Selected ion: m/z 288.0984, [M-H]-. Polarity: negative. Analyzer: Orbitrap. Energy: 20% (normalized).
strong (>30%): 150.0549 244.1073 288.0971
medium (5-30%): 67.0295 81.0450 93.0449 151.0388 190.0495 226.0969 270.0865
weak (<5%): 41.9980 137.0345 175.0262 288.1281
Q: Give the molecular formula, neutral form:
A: C14H15N3O4
Q: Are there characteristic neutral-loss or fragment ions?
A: 41.9980 = cyanate
Q: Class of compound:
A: Carboxylic acids and derivatives / Amino acids, peptides, and analogues
Q: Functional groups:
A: carboxylic acid; amide; methoxy; benzene ring; imidazole
Q: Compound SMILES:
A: COc1ccc(C(=O)NC(Cc2cnc[nH]2)C(=O)O)cc1
